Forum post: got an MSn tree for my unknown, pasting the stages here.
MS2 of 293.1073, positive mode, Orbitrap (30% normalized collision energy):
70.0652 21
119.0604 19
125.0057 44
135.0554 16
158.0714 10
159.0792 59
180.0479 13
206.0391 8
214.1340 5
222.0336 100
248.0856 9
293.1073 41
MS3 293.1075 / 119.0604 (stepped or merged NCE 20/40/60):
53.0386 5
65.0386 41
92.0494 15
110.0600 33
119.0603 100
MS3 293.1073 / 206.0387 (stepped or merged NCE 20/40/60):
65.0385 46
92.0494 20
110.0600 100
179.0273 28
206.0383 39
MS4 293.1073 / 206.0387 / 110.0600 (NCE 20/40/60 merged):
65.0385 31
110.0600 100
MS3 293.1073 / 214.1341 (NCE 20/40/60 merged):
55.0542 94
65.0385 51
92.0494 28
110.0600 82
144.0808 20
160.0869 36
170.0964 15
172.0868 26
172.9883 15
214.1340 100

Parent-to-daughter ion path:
C13H17N4O2S+, minus C4H9NO gives C9H8N3OS+
Adduct: [M+H]+
Formula: C13H16N4O2S
Smiles: Cc1ccnc(-n2cc(S(=O)(=O)NC3(C)CC3)cn2)c1
